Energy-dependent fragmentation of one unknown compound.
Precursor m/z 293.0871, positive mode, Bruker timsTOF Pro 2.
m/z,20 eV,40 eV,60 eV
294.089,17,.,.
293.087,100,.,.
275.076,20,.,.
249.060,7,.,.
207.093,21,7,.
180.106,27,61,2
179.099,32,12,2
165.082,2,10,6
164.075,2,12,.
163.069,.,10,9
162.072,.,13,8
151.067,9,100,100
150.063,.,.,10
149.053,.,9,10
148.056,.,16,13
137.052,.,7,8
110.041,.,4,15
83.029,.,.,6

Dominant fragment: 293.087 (C13H14FN4OS+) at low energy, 151.067 (C8H8FN2+) at high energy.
ADDUCT	[M+H]+
FRAGMENTS	275.076 C13H12FN4S+, 207.093 C11H12FN2O+, 180.106 C10H13FN2+, 179.099 C10H12FN2+, 165.082 C9H10FN2+, 164.075 C9H9FN2+, 162.072 C10H9FN+, 151.067 C8H8FN2+
FORMULA	C13H13FN4OS
SMILES	CN1CCCN(C(=O)c2cnsn2)c2cc(F)ccc21
